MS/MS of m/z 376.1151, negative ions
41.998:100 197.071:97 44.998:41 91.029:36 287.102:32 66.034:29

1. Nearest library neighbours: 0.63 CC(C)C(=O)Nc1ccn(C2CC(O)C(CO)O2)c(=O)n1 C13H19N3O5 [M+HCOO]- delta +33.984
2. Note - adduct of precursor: [M+HCOO]-
3. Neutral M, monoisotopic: 331.1168
4. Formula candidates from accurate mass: C16H17N3O5 (+0.2 ppm), C8H19ClFN7O4 (-0.6 ppm), C15H23FNO2PS (-0.7 ppm), C11H26ClN3O2S2 (+4.2 ppm); 28 CHNOPSFCl formulas within 5 ppm
5. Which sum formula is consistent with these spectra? C16H17N3O5
6. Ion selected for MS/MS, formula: C17H18N3O7-
7. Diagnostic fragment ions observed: 41.998 = cyanate
8. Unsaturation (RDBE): 10
9. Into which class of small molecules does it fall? Nucleosides, nucleotides, and analogues > Pyrimidine nucleosides > Pyrimidine 2-deoxyribonucleosides
10. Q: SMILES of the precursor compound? O=C(Nc1ccn(C2CC(O)C(CO)O2)c(=O)n1)c1ccccc1
11. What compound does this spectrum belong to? N4-Benzoyl-2'-deoxycytidine
12. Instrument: Orbitrap ID-X
13. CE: NCE 60
